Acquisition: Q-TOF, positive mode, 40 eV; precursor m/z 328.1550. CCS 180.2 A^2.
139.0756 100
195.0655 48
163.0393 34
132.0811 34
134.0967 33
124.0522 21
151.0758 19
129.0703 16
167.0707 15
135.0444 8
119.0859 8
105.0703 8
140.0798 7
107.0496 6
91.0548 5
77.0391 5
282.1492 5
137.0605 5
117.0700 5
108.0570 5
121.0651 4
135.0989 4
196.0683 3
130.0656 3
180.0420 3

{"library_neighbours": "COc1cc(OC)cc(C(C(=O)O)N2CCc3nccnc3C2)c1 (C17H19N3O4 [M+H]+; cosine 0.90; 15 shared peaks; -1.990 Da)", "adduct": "[M+H]+", "candidate_formulas": "C19H21NO4 (+2.0 ppm), C9H19F6N5O (-5.1 ppm), C17H18FN5O (-5.5 ppm), C14H27F2NOS2 (-7.6 ppm); 38 CHNOPSFCl formulas within 10 ppm", "formula": "C19H21NO4", "fragments": "195.0655 C10H11O4+; 163.0393 C9H7O3+; 139.0756 C8H11O2+", "rdbe": "10", "smiles": "COc1cc(OC)cc(C(C(=O)O)N2CCc3ccccc3C2)c1"}
